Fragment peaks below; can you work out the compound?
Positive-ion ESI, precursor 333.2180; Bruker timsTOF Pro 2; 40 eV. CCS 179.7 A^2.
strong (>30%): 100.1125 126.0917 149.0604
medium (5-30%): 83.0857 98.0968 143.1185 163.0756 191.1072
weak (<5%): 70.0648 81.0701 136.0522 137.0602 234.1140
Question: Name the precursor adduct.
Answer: [M+H]+
Question: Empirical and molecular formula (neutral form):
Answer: C19H28N2O3
Question: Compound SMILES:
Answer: CC1CCCCN1C(=O)NCC(C)(C)c1ccc2c(c1)OCCO2
